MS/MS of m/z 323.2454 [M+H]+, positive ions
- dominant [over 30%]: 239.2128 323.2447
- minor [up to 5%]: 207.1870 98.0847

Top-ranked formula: C17H30N4O2. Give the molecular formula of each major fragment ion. 239.2128 C14H27N2O+, 207.1870 C13H23N2+. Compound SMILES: COC(CN1CCN(C)C(c2nc(C)no2)C1)C1CCCCC1. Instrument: Bruker timsTOF Pro 2. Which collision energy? 20 eV.
